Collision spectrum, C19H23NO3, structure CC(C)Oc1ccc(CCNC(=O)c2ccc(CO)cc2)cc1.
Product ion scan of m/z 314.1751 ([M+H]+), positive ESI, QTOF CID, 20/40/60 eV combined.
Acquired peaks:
135.0452:100[C8H7O2+] 121.0656:43[C8H9O+] 89.0394:19[C7H5+] 77.0397:12[C6H5+] 314.1759:12[C19H24NO3+] 163.1125:11[C11H15O+] 103.0549:11[C8H7+] 107.0501:7[C7H7O+] 91.0551:7[C7H7+] 93.0705:6[C7H9+] 272.1288:3[C16H18NO3+]
